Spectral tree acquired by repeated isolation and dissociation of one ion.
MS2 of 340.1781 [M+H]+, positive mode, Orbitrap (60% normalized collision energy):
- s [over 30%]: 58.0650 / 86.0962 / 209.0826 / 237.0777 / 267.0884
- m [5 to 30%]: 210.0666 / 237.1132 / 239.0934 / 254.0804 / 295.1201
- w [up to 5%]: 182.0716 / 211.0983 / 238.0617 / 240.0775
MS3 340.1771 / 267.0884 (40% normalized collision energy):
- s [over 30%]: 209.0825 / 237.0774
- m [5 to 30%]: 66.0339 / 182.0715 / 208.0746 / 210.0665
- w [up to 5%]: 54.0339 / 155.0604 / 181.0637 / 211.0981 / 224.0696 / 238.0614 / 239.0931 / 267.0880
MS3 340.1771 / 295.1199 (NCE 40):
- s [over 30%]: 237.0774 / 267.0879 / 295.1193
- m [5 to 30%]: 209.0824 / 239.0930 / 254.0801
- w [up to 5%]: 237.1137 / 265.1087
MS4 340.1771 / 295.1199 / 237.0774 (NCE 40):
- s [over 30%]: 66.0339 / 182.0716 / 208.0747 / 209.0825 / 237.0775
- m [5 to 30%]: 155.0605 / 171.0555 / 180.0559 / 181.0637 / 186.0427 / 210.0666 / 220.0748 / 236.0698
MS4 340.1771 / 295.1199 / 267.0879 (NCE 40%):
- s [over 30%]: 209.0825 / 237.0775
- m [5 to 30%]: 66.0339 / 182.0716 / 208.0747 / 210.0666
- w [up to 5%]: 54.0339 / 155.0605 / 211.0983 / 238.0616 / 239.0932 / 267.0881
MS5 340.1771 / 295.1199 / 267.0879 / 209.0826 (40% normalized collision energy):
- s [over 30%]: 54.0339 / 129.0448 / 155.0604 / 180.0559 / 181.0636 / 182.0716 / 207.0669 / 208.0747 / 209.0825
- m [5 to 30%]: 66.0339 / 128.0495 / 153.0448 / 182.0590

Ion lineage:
C18H22N5O2+, minus C4H11N gives C14H11N4O2+
C18H22N5O2+, minus C2H7N gives C16H15N4O2+, minus C3H6O gives C13H9N4O+
C18H22N5O2+, minus C2H7N gives C16H15N4O2+, minus C2H4 gives C14H11N4O2+, minus C2H2O2 gives C12H9N4+
Q: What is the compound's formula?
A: C18H21N5O2
Q: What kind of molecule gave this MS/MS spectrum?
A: Pyrazolo1,5-apyrimidines
Q: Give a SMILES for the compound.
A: CN(C)CCCNc1ccn2ncc(-c3ccc4c(c3)OCO4)c2n1
Q: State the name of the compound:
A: RET-IN-3
